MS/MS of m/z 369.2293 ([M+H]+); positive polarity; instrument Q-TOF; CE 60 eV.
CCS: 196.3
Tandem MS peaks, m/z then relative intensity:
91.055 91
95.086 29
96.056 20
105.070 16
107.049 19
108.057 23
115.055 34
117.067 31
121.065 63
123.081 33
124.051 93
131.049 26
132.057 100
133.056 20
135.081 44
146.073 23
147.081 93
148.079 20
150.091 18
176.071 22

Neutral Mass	368.2212
Precursor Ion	C21H29N4O2+
Fragments	147.081 C10H11O+, 135.081 C9H11O+, 124.051 C5H6N3O+, 121.065 C8H9O+, 91.055 C7H7+
Diagnostic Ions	121.065 = methoxybenzyl, 91.055 = benzyl/tropylium
Formula	C21H28N4O2
Rdbe	10
Groups	methoxy, urea, benzene ring, pyrazole
Smiles	COc1ccc2c(c1)CN(C(=O)Nc1ccn(C)n1)C(C1CCCCC1)C2
Name	3-cyclohexyl-7-methoxy-N-(1-methyl-1H-pyrazol-3-yl)-1,2,3,4-tetrahydroisoquinoline-2-carboxamide
